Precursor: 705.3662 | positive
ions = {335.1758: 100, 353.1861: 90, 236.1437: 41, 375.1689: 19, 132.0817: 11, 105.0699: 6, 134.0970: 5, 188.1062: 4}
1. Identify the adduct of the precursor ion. [2M+H]+
2. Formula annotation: C21H24N2O3
3. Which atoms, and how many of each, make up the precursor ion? C42H49N4O6+
4. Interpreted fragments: 353.1861 C21H25N2O3+; 335.1758 C21H23N2O2+; 132.0817 C9H10N+
5. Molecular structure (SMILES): CCc1ccccc1N1CC(C(=O)NCc2cccc(CO)c2)CC1=O
6. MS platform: Bruker timsTOF Pro 2
7. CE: 20/40/60 eV combined
8. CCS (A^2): 259.4
